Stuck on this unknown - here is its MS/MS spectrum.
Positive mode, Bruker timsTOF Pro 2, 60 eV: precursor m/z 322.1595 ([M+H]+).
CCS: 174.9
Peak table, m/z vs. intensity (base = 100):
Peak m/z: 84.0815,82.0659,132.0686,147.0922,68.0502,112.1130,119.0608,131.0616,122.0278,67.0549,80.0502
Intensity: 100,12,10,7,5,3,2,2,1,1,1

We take [M+H]+, so the intact neutral weighs 322.1595 - 1.0073 = 321.1522 Da.
Elemental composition C16H23N3O2S (+3.5 ppm, RDBE 7), picked from 33 formulas within 10 ppm.
Fragment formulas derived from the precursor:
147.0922 C9H11N2+, loss of C7H13NO2S
132.0686 C8H8N2+, loss of C8H16NO2S
84.0815 C5H10N+, loss of C11H14N2O2S; tetrahydropyridinium (piperidine type)
82.0659 C5H8N+, loss of C11H16N2O2S
68.0502 C4H6N+, loss of C12H18N2O2S
Pieces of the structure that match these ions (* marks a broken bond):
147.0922 *n1c(CC)nc2ccccc21
132.0686 *Cc1nc2ccccc2n1*
84.0815 *C1CCCN(*)C1
82.0659 *C1CCCN(*)C1
Solution: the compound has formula C16H23N3O2S and SMILES CCc1nc2ccccc2n1C1CCCN(S(=O)(=O)CC)C1.
